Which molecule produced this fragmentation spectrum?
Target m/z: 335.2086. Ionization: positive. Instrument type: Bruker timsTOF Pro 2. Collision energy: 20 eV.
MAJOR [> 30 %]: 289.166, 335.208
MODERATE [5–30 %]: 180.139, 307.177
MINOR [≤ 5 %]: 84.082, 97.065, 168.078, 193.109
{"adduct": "[M+H]+", "formula": "C17H26N4O3", "rdbe": "7", "groups": "ester, amide, aniline nitrogen, piperidine, imidazole", "smiles": "CCOC(=O)c1ncn(C2CCN(C(=O)C3CC3CC)CC2)c1N"}
